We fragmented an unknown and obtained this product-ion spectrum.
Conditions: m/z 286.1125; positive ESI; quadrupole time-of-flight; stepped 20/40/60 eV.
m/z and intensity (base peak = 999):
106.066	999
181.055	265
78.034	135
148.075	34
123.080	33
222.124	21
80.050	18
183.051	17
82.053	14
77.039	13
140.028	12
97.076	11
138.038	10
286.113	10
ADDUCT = [M+H]+
FORMULA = C14H15N5S
SMILES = Cc1cc2nnc(SCCc3ccccn3)n2c(C)n1
NAME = 2-[2-({5,7-dimethyl-[1,2,4]triazolo[4,3-c]pyrimidin-3-yl}sulfanyl)ethyl]pyridine
